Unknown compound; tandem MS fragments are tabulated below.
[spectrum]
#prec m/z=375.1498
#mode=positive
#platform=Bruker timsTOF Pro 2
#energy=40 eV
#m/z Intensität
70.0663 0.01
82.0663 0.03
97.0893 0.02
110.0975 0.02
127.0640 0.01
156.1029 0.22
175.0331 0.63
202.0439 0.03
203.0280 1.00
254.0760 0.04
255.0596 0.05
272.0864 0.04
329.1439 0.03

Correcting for [M+H]+, the parent compound comes out at 375.1498 - 1.0073 = 374.1425 Da.
Formula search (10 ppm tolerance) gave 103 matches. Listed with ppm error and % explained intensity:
C13H17F3N8O2 -0.4 ppm, 100%
C14H25ClF2N2O5 +1.4 ppm, 100%
C14H21F2N6O2P -1.7 ppm, 100%
C14H22N4O8 -3.3 ppm, 100%
C18H22N4O3S +3.4 ppm, 100%
C14H22N4O8 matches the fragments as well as C18H22N4O3S; still, the formula is C18H22N4O3S (+3.4 ppm, RDBE 10).
Fragment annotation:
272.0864 C14H14N3OS+, loss of C4H9NO2
255.0596 C14H11N2OS+, loss of C4H12N2O2
254.0760 C14H12N3S+, loss of C4H11NO3
203.0280 C10H7N2OS+, loss of C8H16N2O2
202.0439 C10H8N3S+, loss of C8H15NO3
175.0331 C9H7N2S+, loss of C9H16N2O3
156.1029 C8H14NO2+, loss of C10H9N3OS
Fragment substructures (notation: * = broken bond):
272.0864 *C1CC(NC(=O)Cc2csc(-c3cccnc3)n2)C1
203.0280 *C(=O)Cc1csc(-c2cccnc2)n1
175.0331 *Cc1csc(-c2cccnc2)n1
156.1029 *C1CC(N(CC)CC(=O)O)C1
Confirmed: CCN(CC(=O)O)C1CC(NC(=O)Cc2csc(-c3cccnc3)n2)C1 (C18H22N4O3S).
